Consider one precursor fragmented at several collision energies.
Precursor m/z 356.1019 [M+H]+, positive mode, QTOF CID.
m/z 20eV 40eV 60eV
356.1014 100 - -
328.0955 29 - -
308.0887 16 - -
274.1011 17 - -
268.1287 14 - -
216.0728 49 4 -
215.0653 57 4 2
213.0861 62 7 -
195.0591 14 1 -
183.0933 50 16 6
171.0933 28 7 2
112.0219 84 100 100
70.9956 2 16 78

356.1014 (C14H19FN5OS2+) is most intense at low collision energy but is overtaken by 112.0219 (C5H6NS+) at high collision energy.
Question: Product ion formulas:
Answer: 215.0653 C9H12FN2OS+, 213.0861 C10H14FN2S+, 195.0591 C9H11N2OS+, 171.0933 C8H12FN2O+, 112.0219 C5H6NS+
Question: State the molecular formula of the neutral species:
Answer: C14H18FN5OS2
Question: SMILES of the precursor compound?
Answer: Cc1nc(CN2CC(F)CC2CN(C)C(=O)c2cnns2)cs1
